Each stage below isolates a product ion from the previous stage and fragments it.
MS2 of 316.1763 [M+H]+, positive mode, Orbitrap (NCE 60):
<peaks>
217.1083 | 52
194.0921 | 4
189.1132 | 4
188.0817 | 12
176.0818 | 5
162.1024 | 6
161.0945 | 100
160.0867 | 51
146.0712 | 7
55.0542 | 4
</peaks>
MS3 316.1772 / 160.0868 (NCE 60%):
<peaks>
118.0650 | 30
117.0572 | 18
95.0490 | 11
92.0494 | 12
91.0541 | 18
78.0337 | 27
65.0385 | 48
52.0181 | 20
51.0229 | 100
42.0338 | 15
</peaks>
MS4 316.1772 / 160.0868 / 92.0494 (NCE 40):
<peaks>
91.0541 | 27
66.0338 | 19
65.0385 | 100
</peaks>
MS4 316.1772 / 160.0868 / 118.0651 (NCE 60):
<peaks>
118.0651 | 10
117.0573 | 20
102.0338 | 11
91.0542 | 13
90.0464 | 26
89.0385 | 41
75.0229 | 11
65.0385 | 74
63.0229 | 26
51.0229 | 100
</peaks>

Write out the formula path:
C16H22N5O2+, minus C7H12N2O2 gives C9H10N3+, minus C3H4N2 gives C6H6N+
C16H22N5O2+, minus C7H12N2O2 gives C9H10N3+, minus CH2N2 gives C8H8N+
{"formula": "C16H21N5O2", "smiles": "Cc1cc(C(=O)N2CC(=O)NCC2(C)C)c2c(C)nn(C)c2n1"}
